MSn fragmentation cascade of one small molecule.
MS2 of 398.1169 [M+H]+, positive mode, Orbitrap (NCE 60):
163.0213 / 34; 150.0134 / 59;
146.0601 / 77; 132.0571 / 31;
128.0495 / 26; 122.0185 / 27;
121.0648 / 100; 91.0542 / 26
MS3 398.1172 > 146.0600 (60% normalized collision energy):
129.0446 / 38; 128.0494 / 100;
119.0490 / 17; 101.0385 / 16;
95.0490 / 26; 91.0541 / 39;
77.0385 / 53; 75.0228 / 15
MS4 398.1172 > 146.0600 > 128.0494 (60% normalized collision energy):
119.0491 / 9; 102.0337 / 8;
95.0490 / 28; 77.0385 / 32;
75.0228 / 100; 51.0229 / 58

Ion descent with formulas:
C20H20N3O4S+ -(C11H12N2O3S)-> C9H8NO+ -(H2O)-> C9H6N+
FORMULA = C20H19N3O4S
SMILES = COC(=O)C(Cc1ccccc1)NC(=O)c1snnc1-c1ccc(OC)cc1
